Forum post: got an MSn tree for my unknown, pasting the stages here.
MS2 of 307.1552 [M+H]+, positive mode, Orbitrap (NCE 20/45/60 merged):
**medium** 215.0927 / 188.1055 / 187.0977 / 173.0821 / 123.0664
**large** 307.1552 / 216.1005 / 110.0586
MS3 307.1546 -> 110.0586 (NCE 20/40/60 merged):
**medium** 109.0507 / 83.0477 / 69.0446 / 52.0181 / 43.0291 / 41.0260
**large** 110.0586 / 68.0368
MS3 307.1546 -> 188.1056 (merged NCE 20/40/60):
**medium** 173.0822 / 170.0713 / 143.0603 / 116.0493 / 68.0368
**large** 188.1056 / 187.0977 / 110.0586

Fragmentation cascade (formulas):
C18H19N4O+ -(C14H13O)-> C4H6N4+
C18H19N4O+ -(C8H7O)-> C10H12N4+
Formula	C18H18N4O
Smiles	Nc1ncc(Cc2ccc(OCc3ccccc3)cc2)c(N)n1
